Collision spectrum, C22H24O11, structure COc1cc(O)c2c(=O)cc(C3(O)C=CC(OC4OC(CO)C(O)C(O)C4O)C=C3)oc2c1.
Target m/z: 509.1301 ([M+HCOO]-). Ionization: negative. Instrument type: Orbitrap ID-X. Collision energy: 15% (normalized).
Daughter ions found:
dominant [> 30 %] at m/z 283.0595 [C16H11O5-].
intermediate [5–30 %] at m/z 301.0698 [C16H13O6-].
minor [≤ 5 %] at m/z 44.9979 [CHO2-],139.0398 [C7H7O3-],161.0241 [C9H5O3-],463.1221 [C22H23O11-].
